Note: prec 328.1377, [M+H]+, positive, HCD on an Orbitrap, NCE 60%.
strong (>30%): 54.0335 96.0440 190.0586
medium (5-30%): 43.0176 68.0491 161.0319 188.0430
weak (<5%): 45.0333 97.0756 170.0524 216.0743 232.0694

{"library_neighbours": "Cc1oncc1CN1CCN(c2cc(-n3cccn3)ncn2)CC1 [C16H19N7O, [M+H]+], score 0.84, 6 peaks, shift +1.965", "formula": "C14H16F3N5O", "fragments": "190.0586 C7H7F3N3+, 188.0430 C7H5F3N3+, 161.0319 C6H4F3N2+, 96.0440 C5H6NO+, 54.0335 C3H4N+", "smiles": "c1(N2CCN(Cc3cnoc3C)CC2)nccc(C(F)(F)F)n1"}
